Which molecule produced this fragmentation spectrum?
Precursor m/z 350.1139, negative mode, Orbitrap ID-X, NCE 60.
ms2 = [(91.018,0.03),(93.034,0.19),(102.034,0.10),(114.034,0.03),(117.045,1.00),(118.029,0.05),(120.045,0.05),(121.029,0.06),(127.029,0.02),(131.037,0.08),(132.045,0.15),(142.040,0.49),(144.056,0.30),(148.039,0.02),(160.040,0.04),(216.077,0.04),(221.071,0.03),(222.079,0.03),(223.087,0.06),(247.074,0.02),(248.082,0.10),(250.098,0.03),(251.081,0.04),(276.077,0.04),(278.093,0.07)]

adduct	[M-H]-
neutral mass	351.1219
precursor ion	C19H16N3O4-
fragments	278.093 C16H12N3O2-; 248.082 C15H10N3O-; 144.056 C8H6N3-; 142.040 C8H4N3-; 132.045 C8H6NO-; 131.037 C8H5NO-; 102.034 C7H4N-; 93.034 C6H5O-
formula	C19H17N3O4
rdbe	13
groups	ester; aniline nitrogen; benzene ring; pyrimidine
smiles	CCOC(=O)c1nc(NCc2ccc3c(c2)OCO3)c2ccccc2n1
name	ETHYL 4-{[(2H-1,3-BENZODIOXOL-5-YL)METHYL]AMINO}QUINAZOLINE-2-CARBOXYLATE
